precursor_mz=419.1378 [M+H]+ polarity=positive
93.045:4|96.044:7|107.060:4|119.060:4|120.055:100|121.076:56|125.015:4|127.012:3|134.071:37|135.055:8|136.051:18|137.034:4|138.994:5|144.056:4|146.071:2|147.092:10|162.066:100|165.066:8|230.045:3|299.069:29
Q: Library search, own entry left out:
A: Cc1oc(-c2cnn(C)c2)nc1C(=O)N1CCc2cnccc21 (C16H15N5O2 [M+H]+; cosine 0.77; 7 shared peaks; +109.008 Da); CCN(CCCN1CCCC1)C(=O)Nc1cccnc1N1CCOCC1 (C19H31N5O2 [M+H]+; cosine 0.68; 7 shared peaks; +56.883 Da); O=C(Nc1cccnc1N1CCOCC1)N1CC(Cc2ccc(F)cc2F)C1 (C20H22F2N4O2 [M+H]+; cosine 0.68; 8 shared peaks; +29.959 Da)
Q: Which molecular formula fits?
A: C22H19ClN6O
Q: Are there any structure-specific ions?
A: 125.015 = chlorobenzyl
Q: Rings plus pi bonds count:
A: 16
Q: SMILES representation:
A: Clc1ccc(-c2nnc(-c3cccnc3N3CCN(c4ccccn4)CC3)o2)cc1
Q: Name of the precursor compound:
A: 1-{3-[5-(4-CHLOROPHENYL)-1,3,4-OXADIAZOL-2-YL]PYRIDIN-2-YL}-4-(PYRIDIN-2-YL)PIPERAZINE
Q: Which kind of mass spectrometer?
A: Orbitrap ID-X
Q: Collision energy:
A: 60% (normalized)
